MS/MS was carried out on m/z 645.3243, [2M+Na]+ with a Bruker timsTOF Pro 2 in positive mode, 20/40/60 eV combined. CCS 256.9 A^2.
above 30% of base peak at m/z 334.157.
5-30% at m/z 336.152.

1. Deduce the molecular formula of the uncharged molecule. C15H25N3O2S
